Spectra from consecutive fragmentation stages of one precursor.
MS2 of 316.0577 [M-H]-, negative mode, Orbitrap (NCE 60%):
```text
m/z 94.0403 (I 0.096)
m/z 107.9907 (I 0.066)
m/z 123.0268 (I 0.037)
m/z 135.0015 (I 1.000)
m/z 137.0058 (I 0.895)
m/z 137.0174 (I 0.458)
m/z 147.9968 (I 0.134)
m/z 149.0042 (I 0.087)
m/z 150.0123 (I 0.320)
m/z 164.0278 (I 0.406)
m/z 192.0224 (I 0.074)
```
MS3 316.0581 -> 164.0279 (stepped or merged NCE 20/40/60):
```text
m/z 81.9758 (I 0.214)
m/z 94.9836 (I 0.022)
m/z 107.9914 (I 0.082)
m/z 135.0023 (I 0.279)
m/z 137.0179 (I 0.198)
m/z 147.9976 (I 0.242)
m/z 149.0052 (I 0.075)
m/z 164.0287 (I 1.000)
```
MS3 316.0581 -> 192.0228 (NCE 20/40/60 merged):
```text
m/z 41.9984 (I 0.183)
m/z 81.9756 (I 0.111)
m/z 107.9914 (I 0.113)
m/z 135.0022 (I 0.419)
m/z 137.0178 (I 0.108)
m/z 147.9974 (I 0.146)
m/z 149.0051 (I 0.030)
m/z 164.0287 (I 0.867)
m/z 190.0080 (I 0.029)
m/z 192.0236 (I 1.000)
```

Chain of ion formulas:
C15H14N3OS2- -(C8H8OS)-> C7H6N3S-
C15H14N3OS2- -(C7H8S)-> C8H6N3OS-
Molecular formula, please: C15H15N3OS2
Can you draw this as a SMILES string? CSc1ccc(C(O)CNc2ncnc3ccsc23)cc1
